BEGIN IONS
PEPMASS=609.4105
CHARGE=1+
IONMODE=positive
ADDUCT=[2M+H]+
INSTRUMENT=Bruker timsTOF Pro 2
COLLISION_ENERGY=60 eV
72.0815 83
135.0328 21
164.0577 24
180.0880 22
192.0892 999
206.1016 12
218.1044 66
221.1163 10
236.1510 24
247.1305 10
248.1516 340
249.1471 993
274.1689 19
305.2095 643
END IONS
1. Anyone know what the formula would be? C15H24N6O
2. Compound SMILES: CN1CCCN(c2nc3c(cnn3C(C)(C)C)c(=O)[nH]2)CC1
